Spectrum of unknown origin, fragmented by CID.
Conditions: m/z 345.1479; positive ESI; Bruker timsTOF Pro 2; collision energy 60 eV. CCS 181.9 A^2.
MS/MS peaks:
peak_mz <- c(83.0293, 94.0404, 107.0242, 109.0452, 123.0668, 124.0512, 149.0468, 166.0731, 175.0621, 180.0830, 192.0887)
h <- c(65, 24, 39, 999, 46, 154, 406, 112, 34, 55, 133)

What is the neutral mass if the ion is [M+H]+? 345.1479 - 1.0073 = 344.1406 Da.
Accurate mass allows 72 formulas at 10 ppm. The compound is C16H17FN6O2 (+2.7 ppm, 11 rings plus double bonds).
Can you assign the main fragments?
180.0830 C10H11FNO+, loss of C6H7N5O
123.0668 C5H7N4+, loss of C11H11FN2O2
109.0452 C7H6F+, loss of C9H12N6O2; fluorobenzyl
Bond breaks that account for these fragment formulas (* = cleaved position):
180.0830 *CCNC(=O)Cc1ccc(F)cc1
109.0452 *Cc1ccc(F)cc1
The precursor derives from 2-(4-fluorophenyl)-N-[2-({1-methyl-4-oxo-1H,4H,5H-pyrazolo[3,4-d]pyrimidin-6-yl}amino)ethyl]acetamide (C16H17FN6O2), SMILES Cn1ncc2c(=O)[nH]c(NCCNC(=O)Cc3ccc(F)cc3)nc21.
